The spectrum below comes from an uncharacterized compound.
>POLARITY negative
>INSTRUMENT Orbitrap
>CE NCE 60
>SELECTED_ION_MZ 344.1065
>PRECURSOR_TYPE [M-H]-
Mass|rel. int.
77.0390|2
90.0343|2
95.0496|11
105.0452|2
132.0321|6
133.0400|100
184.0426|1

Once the [M-H]- adduct is accounted for, M = 344.1065 + 1.0073 = 345.1138 Da.
37 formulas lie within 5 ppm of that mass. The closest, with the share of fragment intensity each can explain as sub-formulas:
C17H19N3O3S -2.7 ppm, 100%
C15H13F2N7O -3.4 ppm, 100%
C17H16FN3O4 +3.7 ppm, 100%
On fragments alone C17H19N3O3S and C15H13F2N7O are a draw. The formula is C17H19N3O3S (-2.7 ppm, RDBE 10).
Sub-formulas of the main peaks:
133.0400 C7H5N2O-, loss of C10H13NO2S
132.0321 C7H4N2O-, loss of C10H14NO2S
Fragment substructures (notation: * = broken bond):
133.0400 *n1cc(-c2ccco2)cn1
132.0321 *n1cc(-c2ccco2)cn1
Best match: Cc1ccc(S(=O)(=O)NCCn2cc(-c3ccco3)cn2)cc1C [C17H19N3O3S]
